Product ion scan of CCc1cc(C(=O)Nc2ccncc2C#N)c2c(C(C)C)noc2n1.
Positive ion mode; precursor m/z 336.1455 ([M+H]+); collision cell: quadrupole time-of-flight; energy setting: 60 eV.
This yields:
strong (>30%): 77.0387 94.0295 104.0501 106.0653 116.0498 130.0655 131.0609 145.0761 146.0841 162.0428 173.0716
medium (5-30%): 78.0343 91.0547 118.0658 121.0424 127.0552 132.0669 155.0611 156.0684 201.0665
CCS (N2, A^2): 192.0
